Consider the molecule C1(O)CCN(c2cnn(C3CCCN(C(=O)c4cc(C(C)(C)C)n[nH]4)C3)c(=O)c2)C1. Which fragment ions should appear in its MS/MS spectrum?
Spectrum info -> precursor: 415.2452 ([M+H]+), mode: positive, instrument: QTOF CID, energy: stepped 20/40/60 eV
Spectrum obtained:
84.0819 / 0.074
151.0874 / 0.589
182.0930 / 0.163
234.1608 / 0.203
265.1666 / 0.044
415.2471 / 1.000
